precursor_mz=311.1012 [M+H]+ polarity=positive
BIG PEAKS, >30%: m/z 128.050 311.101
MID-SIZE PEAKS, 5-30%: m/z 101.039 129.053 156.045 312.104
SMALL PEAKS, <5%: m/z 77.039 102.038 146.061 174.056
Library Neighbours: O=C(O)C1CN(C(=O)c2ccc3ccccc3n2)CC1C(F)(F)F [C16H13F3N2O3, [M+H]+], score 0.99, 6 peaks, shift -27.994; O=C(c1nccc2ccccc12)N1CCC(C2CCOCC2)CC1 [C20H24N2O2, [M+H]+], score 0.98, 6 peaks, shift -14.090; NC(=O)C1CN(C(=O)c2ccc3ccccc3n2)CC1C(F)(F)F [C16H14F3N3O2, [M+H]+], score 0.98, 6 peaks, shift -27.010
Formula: C15H13F3N2O2
Rdbe: 9
Groups: amide, alcohol, benzene ring, pyridine, pyrrolidine, trifluoromethyl
Smiles: O=C(c1ccc2ccccc2n1)N1CCC(O)(C(F)(F)F)C1
Instrument: Bruker timsTOF Pro 2
Collision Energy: 20/40/60 eV combined
Ccs: 164.5
